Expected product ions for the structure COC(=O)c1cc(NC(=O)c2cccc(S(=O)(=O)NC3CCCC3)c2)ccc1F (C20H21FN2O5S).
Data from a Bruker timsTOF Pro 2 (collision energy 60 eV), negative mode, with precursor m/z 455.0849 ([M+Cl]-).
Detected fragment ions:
63.9618 12 O2S-
64.9698 14 HO2S-
148.0428 100 C5H10NO2S-
174.0243 3
194.0230 17
194.0280 29 C9H8NO2S-
214.0636 9
225.0762 3
CCS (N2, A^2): 205.6
